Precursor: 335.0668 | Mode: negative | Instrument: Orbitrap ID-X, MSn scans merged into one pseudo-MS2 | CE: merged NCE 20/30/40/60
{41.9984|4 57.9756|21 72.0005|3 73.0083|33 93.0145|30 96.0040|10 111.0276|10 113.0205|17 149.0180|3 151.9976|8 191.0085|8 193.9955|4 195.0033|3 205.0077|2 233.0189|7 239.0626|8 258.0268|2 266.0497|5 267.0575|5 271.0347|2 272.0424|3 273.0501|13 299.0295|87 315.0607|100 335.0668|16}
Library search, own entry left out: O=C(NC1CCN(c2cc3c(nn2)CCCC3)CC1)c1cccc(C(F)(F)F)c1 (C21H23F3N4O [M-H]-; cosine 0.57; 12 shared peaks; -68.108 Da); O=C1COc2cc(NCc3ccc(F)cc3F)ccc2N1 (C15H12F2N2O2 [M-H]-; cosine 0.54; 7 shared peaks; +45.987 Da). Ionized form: [M-H]-. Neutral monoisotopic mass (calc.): 336.0744. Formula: C16H14F2N2O2S. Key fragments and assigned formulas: 315.0607 C16H12FN2O2S-; 299.0295 C15H8FN2O2S-; 273.0501 C14H10FN2OS-; 233.0189 C11H6FN2OS-; 191.0085 C9H4FN2S-; 113.0205 C6H3F2-; 93.0145 C6H2F-; 73.0083 C6H-. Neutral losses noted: FH (hydrogen fluoride) to 315.0607. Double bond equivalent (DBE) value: 10. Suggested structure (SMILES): CC1(C)CC(=O)c2sc(NC(=O)c3c(F)cccc3F)nc2C1.
